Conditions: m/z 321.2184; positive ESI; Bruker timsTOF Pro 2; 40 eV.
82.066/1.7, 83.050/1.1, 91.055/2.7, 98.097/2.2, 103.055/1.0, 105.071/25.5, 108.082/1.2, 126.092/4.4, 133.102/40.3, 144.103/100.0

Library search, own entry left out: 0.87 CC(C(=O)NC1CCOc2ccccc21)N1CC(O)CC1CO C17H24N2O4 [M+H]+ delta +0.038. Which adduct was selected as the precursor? [M+H]+. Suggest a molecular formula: C18H28N2O3. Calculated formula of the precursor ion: C18H29N2O3+. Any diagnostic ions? 91.055 = benzyl/tropylium. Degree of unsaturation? 6. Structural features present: amide; alcohol; tertiary amine; benzene ring; pyrrolidine. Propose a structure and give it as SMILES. CC(NC(=O)C(C)N1CC(O)CC1CO)c1ccc(CC)cc1.
